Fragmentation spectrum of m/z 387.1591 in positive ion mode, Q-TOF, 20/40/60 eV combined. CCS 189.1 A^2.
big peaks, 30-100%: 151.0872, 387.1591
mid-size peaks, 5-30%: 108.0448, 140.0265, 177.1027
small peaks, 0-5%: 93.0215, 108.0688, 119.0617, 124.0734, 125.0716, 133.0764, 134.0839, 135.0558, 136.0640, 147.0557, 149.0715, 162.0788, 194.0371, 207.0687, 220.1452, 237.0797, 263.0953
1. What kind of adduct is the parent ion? [M+H]+
2. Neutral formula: C20H23ClN4O2
3. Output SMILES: COc1ccnc(N2CCN(C3CCN(c4ccccc4Cl)C3=O)CC2)c1
